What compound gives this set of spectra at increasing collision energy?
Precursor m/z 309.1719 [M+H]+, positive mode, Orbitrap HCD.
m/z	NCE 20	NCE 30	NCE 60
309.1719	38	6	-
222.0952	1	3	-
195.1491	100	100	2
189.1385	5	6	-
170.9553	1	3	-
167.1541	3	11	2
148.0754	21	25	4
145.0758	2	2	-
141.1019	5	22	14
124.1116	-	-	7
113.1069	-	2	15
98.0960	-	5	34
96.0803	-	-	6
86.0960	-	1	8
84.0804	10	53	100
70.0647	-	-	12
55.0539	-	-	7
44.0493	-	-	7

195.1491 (C11H19N2O+) rules the low-energy spectrum, and 84.0804 (C5H10N+) rules the high-energy one.
Fragments: 195.1491 C11H19N2O+, 167.1541 C10H19N2+, 148.0754 C9H10NO+, 141.1019 C7H13N2O+, 113.1069 C6H13N2+, 98.0960 C6H12N+, 84.0804 C5H10N+, 70.0647 C4H8N+
Formula: C15H21FN4O2
Smiles: O=C1NCCCCC1N1CCC(Oc2ncc(F)cn2)CC1
